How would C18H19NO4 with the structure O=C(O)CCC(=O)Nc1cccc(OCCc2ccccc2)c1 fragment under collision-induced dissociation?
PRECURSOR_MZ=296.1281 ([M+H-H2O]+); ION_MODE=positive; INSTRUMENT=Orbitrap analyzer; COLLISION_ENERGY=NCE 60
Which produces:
79.054  22 C6H7+
95.049  8 C6H7O+
103.054  17 C8H7+
105.069  100 C8H9+
